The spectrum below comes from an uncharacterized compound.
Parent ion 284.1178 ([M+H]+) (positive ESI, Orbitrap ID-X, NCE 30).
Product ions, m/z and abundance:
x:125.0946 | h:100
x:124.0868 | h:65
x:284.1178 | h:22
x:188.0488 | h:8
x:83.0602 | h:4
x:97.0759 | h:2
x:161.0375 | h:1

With [M+H]+ as the ion type, we get M = 284.1178 - 1.0073 = 283.1105.
formula_candidates=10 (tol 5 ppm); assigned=C11H17N5O2S; error=+0.8 ppm; rdbe=6
Main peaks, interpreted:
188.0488 C6H10N3O2S+, loss of C5H8N2
125.0946 C6H11N3+, loss of C5H7N2O2S
124.0868 C6H10N3+, loss of C5H8N2O2S
83.0602 C4H7N2+, loss of C7H11N3O2S
Pieces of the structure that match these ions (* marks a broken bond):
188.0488 *S(=O)(=O)Nc1c(C)c(C)nn1C
125.0946 *Nc1c(C)c(C)nn1C
124.0868 *Nc1c(C)c(C)nn1C
83.0602 *Cn1cc(*)cn1
It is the C11H17N5O2S compound drawn as CCn1cc(S(=O)(=O)Nc2c(C)c(C)nn2C)cn1.
